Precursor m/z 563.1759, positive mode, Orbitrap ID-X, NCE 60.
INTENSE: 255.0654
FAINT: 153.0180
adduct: [M+H]+
neutral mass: 562.1686
precursor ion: C27H31O13+
fragments: 255.0654 C15H11O4+; 153.0180 C7H5O4+
diagnostic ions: 153.0180 = flavonoid A-ring RDA ion (1,3A+)
formula: C27H30O13
rdbe: 13
class: Flavonoid glycosides
groups: phenol; alcohol; glycoside; benzene ring
smiles: CC1OC(OC2C(Oc3cc(O)c4c(=O)cc(-c5ccccc5)oc4c3)OC(CO)C(O)C2O)C(O)C(O)C1O
